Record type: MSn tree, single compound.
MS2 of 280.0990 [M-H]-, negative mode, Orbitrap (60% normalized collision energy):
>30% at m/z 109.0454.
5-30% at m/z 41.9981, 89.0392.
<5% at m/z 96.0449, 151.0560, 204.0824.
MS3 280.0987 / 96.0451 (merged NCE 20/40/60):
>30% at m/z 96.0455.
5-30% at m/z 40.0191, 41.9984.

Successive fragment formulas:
C14H15FNO4-, minus C9H9FO3 gives C5H6NO-
Which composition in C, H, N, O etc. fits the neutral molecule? C14H16FNO4. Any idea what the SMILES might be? Cc1cc(F)ccc1C(=O)NC1(C(=O)O)CCOCC1.
